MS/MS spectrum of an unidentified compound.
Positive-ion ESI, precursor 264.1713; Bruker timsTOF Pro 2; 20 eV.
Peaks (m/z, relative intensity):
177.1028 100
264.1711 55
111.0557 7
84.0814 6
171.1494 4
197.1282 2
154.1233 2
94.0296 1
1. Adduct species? [M+H]+
2. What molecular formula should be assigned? C14H21N3O2
3. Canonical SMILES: O=C(NC1CCCC1N1CCC(O)C1)c1ccc[nH]1
